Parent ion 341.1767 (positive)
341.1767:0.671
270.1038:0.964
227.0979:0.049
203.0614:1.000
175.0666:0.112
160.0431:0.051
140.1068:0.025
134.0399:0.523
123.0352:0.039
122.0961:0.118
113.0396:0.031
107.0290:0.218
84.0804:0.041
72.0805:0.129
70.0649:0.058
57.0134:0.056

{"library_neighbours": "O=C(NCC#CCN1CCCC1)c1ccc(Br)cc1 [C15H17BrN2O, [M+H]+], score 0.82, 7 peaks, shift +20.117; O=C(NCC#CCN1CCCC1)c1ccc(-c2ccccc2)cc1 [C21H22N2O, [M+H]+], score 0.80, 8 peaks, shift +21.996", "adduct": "[M+H]+", "neutral_mass": "340.1699", "formula": "C19H21FN4O", "fragments": "270.1038 C15H13FN3O+; 203.0614 C11H8FN2O+; 175.0666 C10H8FN2+; 160.0431 C9H5FN2+; 122.0961 C8H12N+; 84.0804 C5H10N+; 72.0805 C4H10N+; 70.0649 C4H8N+", "diagnostic_ions": "70.0649 = pyrrolinium (proline/pyrrolidine immonium)", "groups": "amide; tertiary amine; benzene ring; pyrrolidine; pyrazole; aryl fluoride; alkyne", "smiles": "Cn1nc(-c2ccc(F)cc2)cc1C(=O)NCC#CCN1CCCC1", "instrument": "Orbitrap ID-X, MSn scans merged into one pseudo-MS2", "collision_energy": "stepped or merged NCE 20/30/40/60"}
